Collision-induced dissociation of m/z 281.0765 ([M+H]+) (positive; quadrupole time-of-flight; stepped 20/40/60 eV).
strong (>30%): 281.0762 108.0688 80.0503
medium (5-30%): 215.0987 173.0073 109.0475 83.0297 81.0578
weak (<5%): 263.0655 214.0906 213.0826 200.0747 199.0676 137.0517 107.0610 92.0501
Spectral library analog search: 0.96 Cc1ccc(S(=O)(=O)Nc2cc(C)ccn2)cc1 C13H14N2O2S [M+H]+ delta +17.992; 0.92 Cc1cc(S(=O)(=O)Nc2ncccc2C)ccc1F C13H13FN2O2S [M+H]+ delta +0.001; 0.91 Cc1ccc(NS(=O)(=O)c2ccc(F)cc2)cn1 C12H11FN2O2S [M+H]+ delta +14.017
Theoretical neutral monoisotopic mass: 280.0682
Formula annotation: C13H13FN2O2S
Exercise: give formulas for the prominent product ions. 173.0073 C7H6FO2S+
What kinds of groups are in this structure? sulfonamide, benzene ring, pyridine, aryl fluoride
Suggested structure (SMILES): c1c(C)ccnc1NS(=O)(=O)c1ccc(F)c(C)c1
